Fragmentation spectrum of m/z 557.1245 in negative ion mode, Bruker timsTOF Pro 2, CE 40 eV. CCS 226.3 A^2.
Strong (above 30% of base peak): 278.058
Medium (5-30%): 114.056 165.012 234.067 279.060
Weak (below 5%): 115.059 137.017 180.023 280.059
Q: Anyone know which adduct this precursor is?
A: [2M-H]-
Q: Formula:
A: C14H14ClNO3
Q: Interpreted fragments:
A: 234.067 C13H13ClNO-, 180.023 C9H7ClNO-, 165.012 C9H6ClO-, 137.017 C8H6Cl-, 114.056 C5H8NO2-
Q: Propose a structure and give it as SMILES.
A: O=C(O)C1CCN(C(=O)C2Cc3ccc(Cl)cc32)C1
